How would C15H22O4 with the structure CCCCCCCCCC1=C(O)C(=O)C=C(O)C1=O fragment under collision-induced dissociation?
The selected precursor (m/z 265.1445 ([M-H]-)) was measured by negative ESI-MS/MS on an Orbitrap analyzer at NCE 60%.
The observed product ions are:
intense (over 30%): m/z 96.021 [C5H4O2-], 123.008 [C6H3O3-], 124.016 [C6H4O3-], 152.011 [C7H4O4-], 237.149 [C14H21O3-]
moderate (5 to 30%): m/z 95.013 [C5H3O2-], 166.026 [C8H6O4-], 265.143 [C15H21O4-]
